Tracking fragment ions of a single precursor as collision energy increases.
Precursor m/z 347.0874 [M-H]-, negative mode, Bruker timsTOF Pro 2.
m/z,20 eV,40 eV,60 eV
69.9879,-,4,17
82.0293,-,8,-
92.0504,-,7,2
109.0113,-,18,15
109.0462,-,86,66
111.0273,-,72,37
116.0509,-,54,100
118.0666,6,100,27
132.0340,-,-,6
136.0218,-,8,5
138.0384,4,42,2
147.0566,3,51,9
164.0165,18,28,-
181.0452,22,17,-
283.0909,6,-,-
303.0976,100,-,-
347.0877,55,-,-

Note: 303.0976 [C16H16FN2OS-] is the top peak at low CE, replaced by 116.0509 [C8H6N-] once the energy is high.
Major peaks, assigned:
303.0976 C16H16FN2OS-; 164.0165 C8H6NOS-; 138.0384 C7H8NS-; 118.0666 C8H8N-; 116.0509 C8H6N-; 109.0462 C7H6F-; 109.0113 C6H5S-
Suggest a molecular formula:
C17H17FN2O3S
Elucidated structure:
C1(C(=O)O)CCC(=O)N(CCc2ccccc2F)C1c1cscn1
